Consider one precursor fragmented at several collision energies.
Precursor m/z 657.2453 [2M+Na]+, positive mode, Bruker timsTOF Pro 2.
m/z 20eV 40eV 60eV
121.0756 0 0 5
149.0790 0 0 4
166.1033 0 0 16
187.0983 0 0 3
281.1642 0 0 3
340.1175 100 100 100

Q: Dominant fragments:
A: 340.1175 C18H15N5NaO+
Q: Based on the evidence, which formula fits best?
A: C18H15N5O
Q: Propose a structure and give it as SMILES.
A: CC(NC(=O)c1ccccc1)c1nc2c3ccccc3ncn2n1
